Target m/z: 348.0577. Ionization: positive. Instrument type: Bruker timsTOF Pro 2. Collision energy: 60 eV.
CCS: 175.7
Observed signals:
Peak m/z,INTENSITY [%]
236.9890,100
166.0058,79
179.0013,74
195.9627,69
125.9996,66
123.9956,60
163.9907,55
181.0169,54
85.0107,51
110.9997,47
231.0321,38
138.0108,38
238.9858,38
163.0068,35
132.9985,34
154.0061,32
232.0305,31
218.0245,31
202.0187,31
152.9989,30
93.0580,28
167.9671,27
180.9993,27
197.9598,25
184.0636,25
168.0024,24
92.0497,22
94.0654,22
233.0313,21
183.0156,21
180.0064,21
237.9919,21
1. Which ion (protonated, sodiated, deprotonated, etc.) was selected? [M+H]+
2. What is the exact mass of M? 347.0495
3. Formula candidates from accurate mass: C16H14ClN3O2S (+2.6 ppm), C7H15F5N3O3PS (+3.6 ppm), C11H20ClFNO4PS (-5.5 ppm), C11H14ClF4N3OS (+6.3 ppm); 109 CHNOPSFCl formulas within 10 ppm
4. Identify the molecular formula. C16H14ClN3O2S
5. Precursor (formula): C16H15ClN3O2S+
6. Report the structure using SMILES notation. C=CCn1c(SCc2cc(C)on2)nc2cc(Cl)ccc2c1=O
7. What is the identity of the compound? 7-chloro-2-{[(5-methyl-1,2-oxazol-3-yl)methyl]sulfanyl}-3-(prop-2-en-1-yl)-3,4-dihydroquinazolin-4-one
